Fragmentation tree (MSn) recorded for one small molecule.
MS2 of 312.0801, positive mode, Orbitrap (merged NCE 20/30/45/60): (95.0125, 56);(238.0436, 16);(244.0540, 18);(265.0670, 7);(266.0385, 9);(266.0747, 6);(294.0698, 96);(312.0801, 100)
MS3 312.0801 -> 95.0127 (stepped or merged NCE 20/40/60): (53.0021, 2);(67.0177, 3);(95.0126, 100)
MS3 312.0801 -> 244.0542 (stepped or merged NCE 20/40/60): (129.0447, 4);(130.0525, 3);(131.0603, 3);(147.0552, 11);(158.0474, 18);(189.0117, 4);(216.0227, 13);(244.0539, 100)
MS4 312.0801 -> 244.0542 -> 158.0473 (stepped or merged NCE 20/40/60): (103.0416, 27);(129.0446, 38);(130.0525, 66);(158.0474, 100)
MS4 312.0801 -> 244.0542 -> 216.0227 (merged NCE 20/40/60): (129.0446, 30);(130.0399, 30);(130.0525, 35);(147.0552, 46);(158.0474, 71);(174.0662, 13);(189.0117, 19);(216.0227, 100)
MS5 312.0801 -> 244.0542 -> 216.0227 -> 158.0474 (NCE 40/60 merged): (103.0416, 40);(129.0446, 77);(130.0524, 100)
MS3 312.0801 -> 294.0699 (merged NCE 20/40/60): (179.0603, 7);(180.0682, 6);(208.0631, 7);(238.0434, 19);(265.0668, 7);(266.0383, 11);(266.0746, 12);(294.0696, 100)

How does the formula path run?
C16H14N3O2S+ -(C11H11N3S)-> C5H3O2+
C16H14N3O2S+ -(C4H4O)-> C12H10N3OS+ -(C2H4)-> C10H6N3OS+
C16H14N3O2S+ -(H2O)-> C16H12N3OS+
Q: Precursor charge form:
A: [M+H]+
Q: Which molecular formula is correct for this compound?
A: C16H13N3O2S
Q: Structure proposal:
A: O=C(Nc1ccccc1-c1cn2c(n1)SCC2)c1ccco1
